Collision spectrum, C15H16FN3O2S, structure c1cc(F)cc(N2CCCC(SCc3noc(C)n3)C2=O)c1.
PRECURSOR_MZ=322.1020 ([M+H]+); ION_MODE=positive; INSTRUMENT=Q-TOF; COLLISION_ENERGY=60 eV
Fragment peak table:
above 30% of base peak: 124.0562 / 122.0402 / 95.0295 / 164.0874 / 162.0719 / 196.0596 / 192.0816 / 135.0513 | 5-30%: 85.0109 / 148.0561 / 115.0547 / 127.0015 / 150.0718 / 154.0128 / 99.0555 / 109.0447 / 146.0520 / 97.0448 / 111.0484 / 161.0641
